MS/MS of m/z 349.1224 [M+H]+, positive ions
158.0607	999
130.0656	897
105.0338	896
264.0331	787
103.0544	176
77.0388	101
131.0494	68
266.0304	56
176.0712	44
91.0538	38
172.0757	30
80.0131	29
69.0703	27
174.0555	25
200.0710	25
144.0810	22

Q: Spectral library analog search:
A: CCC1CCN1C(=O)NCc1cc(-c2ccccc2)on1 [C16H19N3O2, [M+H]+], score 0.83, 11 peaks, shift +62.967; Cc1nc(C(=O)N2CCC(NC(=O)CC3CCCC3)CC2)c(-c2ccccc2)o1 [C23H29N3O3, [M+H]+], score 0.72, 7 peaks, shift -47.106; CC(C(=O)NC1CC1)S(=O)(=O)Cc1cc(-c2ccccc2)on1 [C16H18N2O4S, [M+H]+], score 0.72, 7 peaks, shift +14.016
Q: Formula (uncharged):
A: C17H20N2O4S
Q: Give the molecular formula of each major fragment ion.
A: 264.0331 C12H10NO4S+, 158.0607 C10H8NO+, 130.0656 C9H8N+, 77.0388 C6H5+
Q: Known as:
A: N-cyclopentyl-2-[(5-phenyl-1,2-oxazol-3-yl)methanesulfonyl]acetamide
Q: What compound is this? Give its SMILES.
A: O=C(CS(=O)(=O)Cc1cc(-c2ccccc2)on1)NC1CCCC1
Q: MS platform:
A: Bruker timsTOF Pro 2
Q: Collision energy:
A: 40 eV
Q: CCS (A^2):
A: 184.6
